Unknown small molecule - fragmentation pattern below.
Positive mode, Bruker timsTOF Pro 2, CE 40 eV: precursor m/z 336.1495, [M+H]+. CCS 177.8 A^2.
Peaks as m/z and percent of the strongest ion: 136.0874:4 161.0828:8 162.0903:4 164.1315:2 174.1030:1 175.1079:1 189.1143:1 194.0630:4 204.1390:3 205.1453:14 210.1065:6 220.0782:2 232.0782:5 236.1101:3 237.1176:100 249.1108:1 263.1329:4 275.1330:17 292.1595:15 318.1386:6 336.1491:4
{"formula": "C15H21N5O2S", "smiles": "CCCCc1c(C)nc2nc(SCC3CNC(=O)O3)nn2c1C", "name": "5-[({6-butyl-5,7-dimethyl-[1,2,4]triazolo[1,5-a]pyrimidin-2-yl}sulfanyl)methyl]-1,3-oxazolidin-2-one"}
